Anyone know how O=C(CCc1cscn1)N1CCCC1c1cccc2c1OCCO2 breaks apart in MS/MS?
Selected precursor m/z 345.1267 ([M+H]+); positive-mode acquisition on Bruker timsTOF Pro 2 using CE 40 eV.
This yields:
> mz 140.017 | intensity 100 | assignment C6H6NOS+
> mz 112.022 | intensity 47 | assignment C5H6NS+
> mz 189.092 | intensity 11 | assignment C12H13O2+
> mz 98.006 | intensity 6 | assignment C4H4NS+
> mz 85.011 | intensity 3
CCS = 180.1
